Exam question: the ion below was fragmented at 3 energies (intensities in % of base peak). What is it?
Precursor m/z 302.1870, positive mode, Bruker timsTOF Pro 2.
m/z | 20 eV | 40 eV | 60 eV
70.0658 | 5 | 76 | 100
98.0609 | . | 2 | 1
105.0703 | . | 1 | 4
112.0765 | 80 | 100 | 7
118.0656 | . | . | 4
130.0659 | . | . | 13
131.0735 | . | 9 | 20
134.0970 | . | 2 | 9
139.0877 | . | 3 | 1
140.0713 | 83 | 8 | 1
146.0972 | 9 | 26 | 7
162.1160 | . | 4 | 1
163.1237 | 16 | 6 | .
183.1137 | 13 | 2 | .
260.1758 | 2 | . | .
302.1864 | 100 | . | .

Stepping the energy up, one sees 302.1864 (C17H24N3O2+) lose its lead to 70.0658 (C4H8N+).
Precursor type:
[M+H]+
Annotate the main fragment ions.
183.1137 C9H15N2O2+, 163.1237 C10H15N2+, 146.0972 C10H12N+, 140.0713 C7H10NO2+, 131.0735 C9H9N+, 130.0659 C9H8N+, 112.0765 C6H10NO+, 70.0658 C4H8N+
Elemental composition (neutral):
C17H23N3O2
Give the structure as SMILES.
c12ccccc1CN(C(=O)C1CCCN1C(C)=O)CCN2C
